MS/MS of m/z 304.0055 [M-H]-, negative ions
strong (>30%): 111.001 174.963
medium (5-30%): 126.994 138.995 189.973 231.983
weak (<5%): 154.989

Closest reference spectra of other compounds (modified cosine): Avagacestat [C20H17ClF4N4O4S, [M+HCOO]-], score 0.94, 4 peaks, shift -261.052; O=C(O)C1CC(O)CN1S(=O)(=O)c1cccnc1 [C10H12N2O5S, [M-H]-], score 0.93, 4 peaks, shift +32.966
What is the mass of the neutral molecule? 305.0125
Formula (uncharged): C11H12ClNO5S
Number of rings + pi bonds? 6
Canonical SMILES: O=C(O)c1ccc(S(=O)(=O)N2CCC2CO)cc1Cl
Instrument: Bruker timsTOF Pro 2
CE: 40 eV
CCS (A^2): 252.9
